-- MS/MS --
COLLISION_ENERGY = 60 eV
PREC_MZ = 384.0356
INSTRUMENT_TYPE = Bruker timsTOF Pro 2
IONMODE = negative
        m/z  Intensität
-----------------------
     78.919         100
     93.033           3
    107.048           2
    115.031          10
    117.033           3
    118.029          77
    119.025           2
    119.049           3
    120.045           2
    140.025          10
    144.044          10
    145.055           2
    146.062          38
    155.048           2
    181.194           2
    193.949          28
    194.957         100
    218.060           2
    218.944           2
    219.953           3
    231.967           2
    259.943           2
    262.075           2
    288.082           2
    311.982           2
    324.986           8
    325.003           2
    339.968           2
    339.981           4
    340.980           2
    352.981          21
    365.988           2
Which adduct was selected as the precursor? [M-H]-
Formula: C18H16BrN3O2
Which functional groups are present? amide; methoxy; benzene ring; pyridine; aryl bromide
Any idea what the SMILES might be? COc1ccc(C2(NC(=O)c3c[nH]c4ncc(Br)cc34)CC2)cc1
